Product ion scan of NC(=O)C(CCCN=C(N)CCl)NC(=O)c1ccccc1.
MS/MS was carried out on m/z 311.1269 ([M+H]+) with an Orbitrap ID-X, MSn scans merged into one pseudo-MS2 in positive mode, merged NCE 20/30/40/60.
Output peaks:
mz,intensity,formula
51.0229,169,
70.0650,431,C4H8N+
71.0490,122,C4H7O+
95.0490,216,
98.0600,238,C5H8NO+
105.0334,999,C7H5O+
145.0528,267,C6H10ClN2+
147.0683,185,C6H12ClN2+
174.0916,94,C11H12NO+
201.1024,98,C12H13N2O+
219.1131,715,C12H15N2O2+
311.1274,181,C14H20ClN4O2+
